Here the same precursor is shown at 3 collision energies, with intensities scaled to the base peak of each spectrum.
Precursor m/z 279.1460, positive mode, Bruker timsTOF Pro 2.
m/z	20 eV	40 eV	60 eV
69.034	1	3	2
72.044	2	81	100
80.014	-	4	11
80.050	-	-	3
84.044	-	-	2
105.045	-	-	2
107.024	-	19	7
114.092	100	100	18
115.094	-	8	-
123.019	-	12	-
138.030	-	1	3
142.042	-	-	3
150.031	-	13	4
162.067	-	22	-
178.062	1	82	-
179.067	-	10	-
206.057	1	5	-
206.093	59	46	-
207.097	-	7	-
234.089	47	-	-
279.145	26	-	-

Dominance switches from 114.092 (C6H12NO+) to 72.044 (C3H6NO+) across the collision energy range.
Q: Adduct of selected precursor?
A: [M+H]+
Q: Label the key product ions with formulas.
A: 234.089 C11H12N3O3+; 206.093 C10H12N3O2+; 178.062 C8H8N3O2+; 162.067 C8H8N3O+; 150.031 C6H4N3O2+; 114.092 C6H12NO+; 107.024 C5H3N2O+; 72.044 C3H6NO+
Q: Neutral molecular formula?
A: C13H18N4O3
Q: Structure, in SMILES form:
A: CCn1cc(C#N)c(=O)n(CCCC(=O)N(C)C)c1=O
